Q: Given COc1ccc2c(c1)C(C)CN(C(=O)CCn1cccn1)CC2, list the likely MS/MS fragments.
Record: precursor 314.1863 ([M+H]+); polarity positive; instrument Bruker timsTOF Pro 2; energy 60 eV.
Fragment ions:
"69.0456","35"[C3H5N2+] "91.0550","50"[C7H7+] "103.0548","30"[C8H7+] "105.0705","80"[C8H9+] "115.0547","22"[C9H7+] "117.0702","38"[C9H9+] "121.0652","56"[C8H9O+] "128.0624","27"[C10H8+] "129.0699","27"[C10H9+] "131.0497","28"[C9H7O+] "135.0805","84"[C9H11O+] "145.0652","69"[C10H9O+] "146.0717","52"[C8H8N3+] "147.0800","28"[C10H11O+] "158.0732","26"[C9H8N3+] "159.0804","24"[C11H11O+] "160.0876","87"[C9H10N3+] "163.1120","100"[C11H15O+] "175.1113","48"[C12H15O+] "192.1386","25"[C12H18NO+]
CCS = 169.5
